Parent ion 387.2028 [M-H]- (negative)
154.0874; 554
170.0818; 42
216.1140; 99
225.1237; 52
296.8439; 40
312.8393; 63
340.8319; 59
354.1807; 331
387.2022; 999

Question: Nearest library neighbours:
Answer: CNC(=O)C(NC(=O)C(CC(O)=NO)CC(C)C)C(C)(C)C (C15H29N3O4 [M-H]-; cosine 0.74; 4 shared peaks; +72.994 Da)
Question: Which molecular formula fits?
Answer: C20H28N4O4
Question: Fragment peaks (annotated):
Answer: 354.1807 C20H24N3O3-; 216.1140 C12H14N3O-; 154.0874 C8H12NO2-
Question: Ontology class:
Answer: Carboxylic acids and derivatives / Amino acids, peptides, and analogues
Question: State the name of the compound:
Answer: Ilomastat
Question: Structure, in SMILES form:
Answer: CNC(=O)C(Cc1c[nH]c2ccccc12)NC(=O)C(CC(=O)NO)CC(C)C
Question: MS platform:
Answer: Orbitrap ID-X
Question: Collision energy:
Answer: 20% (normalized)
